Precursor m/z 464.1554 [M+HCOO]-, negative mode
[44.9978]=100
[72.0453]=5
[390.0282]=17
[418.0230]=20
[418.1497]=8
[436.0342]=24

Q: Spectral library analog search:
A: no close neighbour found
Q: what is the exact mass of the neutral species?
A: 419.1569
Q: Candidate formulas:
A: C12H22ClF4N9O (0.0 ppm), C20H20F3N5O2 (+0.7 ppm), C18H25N7OS2 (+2.4 ppm), C14H22F5N5O4 (-4.8 ppm); 74 CHNOPSFCl formulas within 5 ppm
Q: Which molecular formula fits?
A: C20H20F3N5O2
Q: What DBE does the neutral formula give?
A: 12
Q: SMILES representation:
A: CC(NCc1nc2ccc(Oc3cc(F)c(F)c(F)c3)nc2n1C1CCC1)C(N)=O
Q: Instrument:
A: Orbitrap ID-X
Q: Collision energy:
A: 20% (normalized)
